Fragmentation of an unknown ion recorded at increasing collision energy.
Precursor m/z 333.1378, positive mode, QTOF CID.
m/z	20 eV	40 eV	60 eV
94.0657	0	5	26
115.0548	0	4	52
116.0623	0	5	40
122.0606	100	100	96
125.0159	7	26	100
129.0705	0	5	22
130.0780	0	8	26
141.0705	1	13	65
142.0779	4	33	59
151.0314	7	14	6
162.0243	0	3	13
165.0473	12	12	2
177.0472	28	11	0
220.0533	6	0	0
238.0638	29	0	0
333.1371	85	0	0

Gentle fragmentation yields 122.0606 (C7H8NO+) as the main ion, while stronger fragmentation makes 125.0159 (C7H6Cl+) the main ion.
{"adduct": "[M+H]+", "fragments": "238.0638 C12H13ClNO2+, 177.0472 C11H10Cl+, 165.0473 C10H10Cl+, 162.0243 C10H7Cl+, 151.0314 C9H8Cl+, 142.0779 C11H10+, 141.0705 C11H9+, 130.0780 C10H10+", "formula": "C18H21ClN2O2", "smiles": "Cc1ccc(C(=O)N2CC(CO)C(c3ccc(Cl)cc3)C2)n1C", "name": "[(3S,4R)-4-(4-chlorophenyl)-1-(1,5-dimethyl-1H-pyrrole-2-carbonyl)pyrrolidin-3-yl]methanol"}
